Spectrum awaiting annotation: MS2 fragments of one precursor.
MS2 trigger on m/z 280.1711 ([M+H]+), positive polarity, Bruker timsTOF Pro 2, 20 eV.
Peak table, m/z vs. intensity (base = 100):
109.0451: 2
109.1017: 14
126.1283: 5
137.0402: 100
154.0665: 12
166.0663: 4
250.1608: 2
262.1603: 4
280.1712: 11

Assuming [M+H]+, what neutral mass results? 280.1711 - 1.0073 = 279.1638 Da.
Entry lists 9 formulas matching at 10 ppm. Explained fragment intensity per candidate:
C16H22FNO2 +1.3 ppm, 100%
C11H23ClFN5 +4.4 ppm, 86%
C19H21NO +5.4 ppm, 99%
C11H25N3O3S +7.7 ppm, 20%
m/z 109.0451: C7H6F+ (C16H22FNO2); unassigned (C19H21NO).
Fragment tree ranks C16H22FNO2 first (+1.3 ppm, RDBE 6).
Working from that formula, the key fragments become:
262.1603 C16H21FNO+, loss of water (H2O)
166.0663 C9H9FNO+, loss of C7H14O
154.0665 C8H9FNO+, loss of C8H14O
137.0402 C8H6FO+, loss of C8H17NO
126.1283 C8H16N+, loss of C8H7FO2
109.1017 C8H13+, loss of C8H10FNO2
Portions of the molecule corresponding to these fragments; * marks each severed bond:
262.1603 *CCC(CCNC(=O)c1cc(F)ccc1C)CC(*)C
166.0663 *CNC(=O)c1cc(F)ccc1C
154.0665 *NC(=O)c1cc(F)ccc1C
137.0402 *C(=O)c1cc(F)ccc1C
Everything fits Cc1ccc(F)cc1C(=O)NCCC1CCOC(C)C1, a C16H22FNO2 molecule.
